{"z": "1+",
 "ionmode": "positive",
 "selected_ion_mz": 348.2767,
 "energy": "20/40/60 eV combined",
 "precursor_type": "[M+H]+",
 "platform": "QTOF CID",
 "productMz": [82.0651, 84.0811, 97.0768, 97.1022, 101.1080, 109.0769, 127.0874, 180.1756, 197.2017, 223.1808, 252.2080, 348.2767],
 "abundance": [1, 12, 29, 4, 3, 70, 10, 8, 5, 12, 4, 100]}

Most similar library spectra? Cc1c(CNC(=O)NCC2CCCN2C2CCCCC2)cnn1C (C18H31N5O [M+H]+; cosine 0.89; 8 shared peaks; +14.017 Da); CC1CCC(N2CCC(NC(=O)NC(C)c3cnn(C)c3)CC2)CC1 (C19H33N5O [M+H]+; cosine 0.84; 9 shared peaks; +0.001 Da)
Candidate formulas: C19H33N5O (+2.6 ppm), C18H38ClN3O (-2.6 ppm), C19H41NS2 (+4.0 ppm); 7 CHNOPSFCl formulas within 10 ppm
What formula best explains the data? C19H33N5O
Indicative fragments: 84.0811 = tetrahydropyridinium (piperidine type)
Putative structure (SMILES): Cc1c(CNC(=O)NC2CCN(C3CCC(C)CC3)CC2)cnn1C
Substance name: 3-[(1,5-dimethyl-1H-pyrazol-4-yl)methyl]-1-[1-(4-methylcyclohexyl)piperidin-4-yl]urea
